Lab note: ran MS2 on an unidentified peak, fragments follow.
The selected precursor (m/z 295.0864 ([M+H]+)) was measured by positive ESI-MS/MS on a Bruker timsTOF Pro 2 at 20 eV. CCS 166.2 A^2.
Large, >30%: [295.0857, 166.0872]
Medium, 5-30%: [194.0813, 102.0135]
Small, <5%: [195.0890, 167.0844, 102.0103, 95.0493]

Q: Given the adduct [M+H]+, what is the neutral mass? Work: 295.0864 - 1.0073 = 294.0791 Da.
formula_candidates=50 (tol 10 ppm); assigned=C12H14N4O3S; error=+1.6 ppm; rdbe=8
My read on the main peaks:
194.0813 C10H12NO3+, loss of C2H3N3S
166.0872 C9H12NO2+, loss of C3H3N3OS
102.0135 C2H4N3S+, loss of C10H11NO3
Interpreted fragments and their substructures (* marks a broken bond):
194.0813 *C(=O)CN1C(=O)C2CCCCC2C1=O
166.0872 *CN1C(=O)C2CCCCC2C1=O
102.0135 *Nc1nncs1
Candidate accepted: O=C(CN1C(=O)C2CCCCC2C1=O)Nc1nncs1, C12H14N4O3S.
